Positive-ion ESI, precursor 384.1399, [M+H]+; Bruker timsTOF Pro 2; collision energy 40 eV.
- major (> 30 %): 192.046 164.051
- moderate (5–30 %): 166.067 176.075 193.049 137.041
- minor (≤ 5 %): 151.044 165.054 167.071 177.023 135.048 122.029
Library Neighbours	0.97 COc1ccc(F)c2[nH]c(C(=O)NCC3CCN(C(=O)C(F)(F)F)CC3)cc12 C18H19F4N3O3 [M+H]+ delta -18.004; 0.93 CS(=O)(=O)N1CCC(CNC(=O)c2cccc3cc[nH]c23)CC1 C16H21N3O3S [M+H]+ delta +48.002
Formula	C17H22FN3O4S
Smiles	COc1ccc(F)c2[nH]c(C(=O)NCC3CCN(S(C)(=O)=O)CC3)cc12
